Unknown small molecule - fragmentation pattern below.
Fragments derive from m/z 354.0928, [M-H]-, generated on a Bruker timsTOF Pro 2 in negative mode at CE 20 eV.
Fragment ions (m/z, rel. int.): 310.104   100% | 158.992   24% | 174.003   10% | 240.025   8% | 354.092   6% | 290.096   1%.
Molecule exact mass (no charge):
355.1002
Precursor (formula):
C15H17FN3O4S-
Fragment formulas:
310.104 C14H17FN3O2S-; 240.025 C9H7FN3O2S-; 174.003 C6H5FNO2S-; 158.992 C6H4FO2S-
The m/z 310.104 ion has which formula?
C14H17FN3O2S-
Identify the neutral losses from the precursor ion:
CO2 (carbon dioxide) to 310.104
Which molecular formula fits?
C15H18FN3O4S
Ring/double-bond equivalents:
8
Key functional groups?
carboxylic acid; sulfonamide; benzene ring; pyrazole; aryl fluoride
Resolved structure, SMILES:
CC(C)CCn1ccc(NS(=O)(=O)c2ccc(C(=O)O)c(F)c2)n1
